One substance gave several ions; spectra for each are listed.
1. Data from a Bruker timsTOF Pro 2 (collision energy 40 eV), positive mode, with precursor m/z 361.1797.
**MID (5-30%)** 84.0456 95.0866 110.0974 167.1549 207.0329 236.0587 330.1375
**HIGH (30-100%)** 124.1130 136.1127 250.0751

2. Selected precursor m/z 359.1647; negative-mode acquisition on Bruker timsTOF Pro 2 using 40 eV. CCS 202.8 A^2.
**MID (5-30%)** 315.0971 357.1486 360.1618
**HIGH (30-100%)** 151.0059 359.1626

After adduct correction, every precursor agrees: 360.1724 from 361.1797 as [M+H]+, 360.1720 from 359.1647 as [M-H]-.
{"formula": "C19H25ClN4O", "fragments": "from the [M-H]- precursor, 315.0971 C16H16ClN4O-; 151.0059 C7H4ClN2-", "smiles": "O=C(CCN1CCC2(CCCN2C)CC1)Nc1ccc(C#N)c(Cl)c1"}
